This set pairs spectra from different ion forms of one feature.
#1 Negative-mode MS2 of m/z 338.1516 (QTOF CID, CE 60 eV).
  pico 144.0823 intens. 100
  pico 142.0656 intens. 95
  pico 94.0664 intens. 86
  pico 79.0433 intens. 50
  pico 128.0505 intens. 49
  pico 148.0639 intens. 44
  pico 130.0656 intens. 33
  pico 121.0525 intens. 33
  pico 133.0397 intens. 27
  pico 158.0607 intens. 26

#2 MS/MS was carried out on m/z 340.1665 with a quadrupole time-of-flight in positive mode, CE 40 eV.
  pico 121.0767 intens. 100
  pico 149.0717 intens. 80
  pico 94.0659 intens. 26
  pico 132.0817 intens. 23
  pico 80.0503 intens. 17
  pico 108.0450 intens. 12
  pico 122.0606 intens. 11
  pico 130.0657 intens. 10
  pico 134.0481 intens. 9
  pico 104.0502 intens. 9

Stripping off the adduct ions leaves 339.1589 from 338.1516 as [M-H]-; 339.1592 from 340.1665 as [M+H]+.
formula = C19H21N3O3
fragments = from the [M+H]+ precursor, 149.0717 C8H9N2O+, 132.0817 C9H10N+, 121.0767 C7H9N2+, 94.0659 C6H8N+, 80.0503 C5H6N+
smiles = Cn1cc(C2CC2C(=O)N2CCC(CC(=O)O)c3ccccc32)cn1
